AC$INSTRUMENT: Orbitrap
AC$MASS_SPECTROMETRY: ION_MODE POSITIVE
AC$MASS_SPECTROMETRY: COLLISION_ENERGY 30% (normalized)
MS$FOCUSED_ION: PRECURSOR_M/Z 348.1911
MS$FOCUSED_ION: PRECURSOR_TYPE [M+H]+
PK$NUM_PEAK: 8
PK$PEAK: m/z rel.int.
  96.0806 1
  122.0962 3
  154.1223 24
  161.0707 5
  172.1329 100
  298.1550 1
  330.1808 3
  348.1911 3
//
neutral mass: 347.1845
precursor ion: C18H26N3O4+
fragments: 172.1329 C9H18NO2+; 161.0707 C9H9N2O+; 154.1223 C9H16NO+
formula: C18H25N3O4
rdbe: 8
groups: amide; lactam; alcohol; methoxy; tertiary amine; benzene ring; piperidine
smiles: O=C(C(C)N1CCC(O)(COC)CC1)N1CC(=O)Nc2ccccc21
